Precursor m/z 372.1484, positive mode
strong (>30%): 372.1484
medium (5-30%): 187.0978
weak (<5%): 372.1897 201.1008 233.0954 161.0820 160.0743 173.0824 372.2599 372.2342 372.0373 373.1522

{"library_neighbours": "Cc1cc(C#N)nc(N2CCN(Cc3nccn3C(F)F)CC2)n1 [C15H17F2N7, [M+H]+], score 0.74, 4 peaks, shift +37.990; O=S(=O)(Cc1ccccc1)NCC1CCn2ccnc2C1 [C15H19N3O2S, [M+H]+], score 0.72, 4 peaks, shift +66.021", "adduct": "[M+H]+", "neutral_mass": "371.1416", "formula": "C18H21N5O2S", "precursor_ion": "C18H22N5O2S+", "smiles": "Cc1ccc(C)c(S(=O)(=O)NCCNc2ccc(-n3cccc3)nn2)c1", "instrument": "Orbitrap ID-X", "collision_energy": "NCE 20"}
